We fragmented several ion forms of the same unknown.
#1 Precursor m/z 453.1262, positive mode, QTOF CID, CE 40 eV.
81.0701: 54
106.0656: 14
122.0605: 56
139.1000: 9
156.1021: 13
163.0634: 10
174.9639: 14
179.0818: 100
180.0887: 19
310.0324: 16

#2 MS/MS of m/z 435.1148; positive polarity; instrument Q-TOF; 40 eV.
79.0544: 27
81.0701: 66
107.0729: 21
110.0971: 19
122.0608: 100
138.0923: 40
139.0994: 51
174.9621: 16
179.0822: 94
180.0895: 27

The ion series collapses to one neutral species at 452.1189 from 453.1262 as [M+H]+; 452.1181 from 435.1148 as [M+H-H2O]+.
FORMULA: C21H25ClN2O5S
FRAGMENTS: from the [M+H-H2O]+ precursor, 179.0822 C9H11N2O2+, 139.0994 C8H13NO+, 138.0923 C8H12NO+, 122.0608 C7H8NO+, 81.0701 C6H9+
SMILES: CN(c1ccc(OCC(=O)NC2CCC(O)CC2)cc1)S(=O)(=O)c1ccc(Cl)cc1
